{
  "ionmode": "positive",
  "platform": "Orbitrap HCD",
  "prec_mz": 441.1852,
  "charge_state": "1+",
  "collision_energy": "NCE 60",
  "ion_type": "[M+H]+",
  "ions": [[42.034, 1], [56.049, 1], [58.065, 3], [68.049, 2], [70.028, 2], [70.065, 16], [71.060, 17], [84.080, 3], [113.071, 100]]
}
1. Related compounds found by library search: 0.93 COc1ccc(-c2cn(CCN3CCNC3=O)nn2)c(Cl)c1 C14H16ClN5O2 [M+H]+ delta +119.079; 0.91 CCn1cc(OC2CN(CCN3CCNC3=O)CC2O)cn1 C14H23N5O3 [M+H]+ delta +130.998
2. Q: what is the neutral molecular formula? C24H26ClFN4O
3. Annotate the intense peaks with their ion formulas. 113.071 C5H9N2O+, 71.060 C3H7N2+, 70.065 C4H8N+
4. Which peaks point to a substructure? 84.080 = tetrahydropyridinium (piperidine type)
5. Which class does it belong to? Substituted pyrroles
6. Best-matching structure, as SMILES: O=C1NCCN1CCN1CCC(c2cn(-c3ccc(F)cc3)c3ccc(Cl)cc23)CC1
7. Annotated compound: Sertindole
